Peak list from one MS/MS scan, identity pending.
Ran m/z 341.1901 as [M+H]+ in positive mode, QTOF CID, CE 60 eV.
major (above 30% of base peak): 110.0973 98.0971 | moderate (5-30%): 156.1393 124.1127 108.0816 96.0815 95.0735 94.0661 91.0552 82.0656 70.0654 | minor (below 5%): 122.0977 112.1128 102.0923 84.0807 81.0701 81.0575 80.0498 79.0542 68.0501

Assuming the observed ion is [M+H]+, M is 341.1901 - 1.0073 = 340.1828 Da.
Of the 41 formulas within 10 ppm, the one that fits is C17H28N2O3S (+2.2 ppm, RDBE 5).
With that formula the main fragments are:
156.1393 C9H18NO+, loss of C8H11NO2S
124.1127 C8H14N+, loss of C9H15NO3S
110.0973 C7H12N+, loss of C10H17NO3S
98.0971 C6H12N+, loss of C11H17NO3S
96.0815 C6H10N+, loss of C11H19NO3S
91.0552 C7H7+, loss of C10H22N2O3S
82.0656 C5H8N+, loss of C12H21NO3S
Substructure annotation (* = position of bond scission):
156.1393 *CC1CCN(CC(C)O)CC1
124.1127 *C(C)CN1CCC(*)CC1
110.0973 *CC1CCN(C*)CC1
91.0552 *c1cccc(C)c1
What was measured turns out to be c1(S(=O)(=O)N(C)CC2CCN(CC(C)O)CC2)cccc(C)c1, i.e. C17H28N2O3S.
